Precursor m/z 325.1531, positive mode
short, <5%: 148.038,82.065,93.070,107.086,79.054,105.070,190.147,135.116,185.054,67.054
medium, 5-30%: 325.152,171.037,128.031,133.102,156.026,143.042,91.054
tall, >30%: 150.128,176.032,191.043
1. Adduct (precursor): [M+H]+
2. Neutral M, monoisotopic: 324.1449
3. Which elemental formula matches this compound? C17H19F3N2O
4. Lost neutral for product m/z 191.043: C10H14
5. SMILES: O=C(NC1CC2CC1C1CCCC21)c1ccc(C(F)(F)F)nc1
6. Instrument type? Bruker timsTOF Pro 2
7. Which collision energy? 40 eV
8. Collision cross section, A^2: 182.4
